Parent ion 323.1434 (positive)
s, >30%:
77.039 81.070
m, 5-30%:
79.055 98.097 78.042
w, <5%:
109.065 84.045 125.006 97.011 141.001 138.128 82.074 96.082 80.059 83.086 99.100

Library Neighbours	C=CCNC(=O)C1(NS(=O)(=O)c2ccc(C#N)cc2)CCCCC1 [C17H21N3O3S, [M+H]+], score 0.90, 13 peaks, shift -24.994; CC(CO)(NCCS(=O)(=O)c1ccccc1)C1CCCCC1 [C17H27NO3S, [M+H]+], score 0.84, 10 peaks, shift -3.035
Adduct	[M+H]+
Candidate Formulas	C16H20ClFN4 (+0.2 ppm), C16H22N2O3S (+3.1 ppm), C14H19FN6S (-4.6 ppm), C16H25ClF2S (+8.6 ppm), C8H21ClF2N6O3 (+9.2 ppm); 44 CHNOPSFCl formulas within 10 ppm
Formula	C16H22N2O3S
Precursor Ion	C16H23N2O3S+
Smiles	C=CCNC(=O)C1(NS(=O)(=O)c2ccccc2)CCCCC1
Instrument	Bruker timsTOF Pro 2
Collision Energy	60 eV
Ccs	171.4
